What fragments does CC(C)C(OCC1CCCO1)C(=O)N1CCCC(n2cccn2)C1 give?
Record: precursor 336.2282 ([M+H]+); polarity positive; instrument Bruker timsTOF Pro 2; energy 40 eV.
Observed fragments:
  206.166 [12]
  178.098 [23]
  166.124 [5]
  152.119 [20]
  138.128 [100]
  135.092 [2]
  110.097 [2]
  110.060 [3]
  101.060 [3]
  85.065 [97]
  84.081 [60]
  83.049 [5]
  67.055 [5]
